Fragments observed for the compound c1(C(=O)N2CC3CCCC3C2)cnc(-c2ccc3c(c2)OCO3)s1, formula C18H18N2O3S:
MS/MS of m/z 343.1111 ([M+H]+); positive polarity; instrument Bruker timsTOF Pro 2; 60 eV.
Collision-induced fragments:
93.070 203 C7H9+
95.086 574 C7H11+
147.032 567
148.031 999
165.001 958
175.009 207 C9H5NOS+
176.017 196 C9H6NOS+
204.012 694 C10H6NO2S+
